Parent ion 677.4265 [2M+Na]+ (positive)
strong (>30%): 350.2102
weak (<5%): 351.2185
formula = C21H29NO2
rdbe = 8
instrument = Bruker timsTOF Pro 2
collision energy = 20/40/60 eV combined
ccs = 256.2
